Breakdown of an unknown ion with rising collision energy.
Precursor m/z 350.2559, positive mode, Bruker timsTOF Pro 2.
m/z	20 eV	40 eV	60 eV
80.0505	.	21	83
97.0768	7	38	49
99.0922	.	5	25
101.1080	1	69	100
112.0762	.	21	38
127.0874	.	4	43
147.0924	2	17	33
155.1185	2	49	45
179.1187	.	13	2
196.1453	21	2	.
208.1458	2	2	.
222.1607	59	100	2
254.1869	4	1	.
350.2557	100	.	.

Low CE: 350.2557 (C18H32N5O2+) most intense. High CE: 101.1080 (C5H13N2+) most intense.
Question: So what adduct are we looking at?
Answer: [M+H]+
Question: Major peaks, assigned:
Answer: 222.1607 C12H20N3O+, 196.1453 C10H18N3O+, 179.1187 C10H15N2O+, 155.1185 C8H15N2O+, 147.0924 C9H11N2+, 127.0874 C6H11N2O+, 112.0762 C6H10NO+, 101.1080 C5H13N2+
Question: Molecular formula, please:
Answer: C18H31N5O2
Question: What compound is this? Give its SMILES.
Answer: C1(OC)CC(c2nc(C)c(C)[nH]2)N(CCC(=O)N2CCN(C)CC2)C1
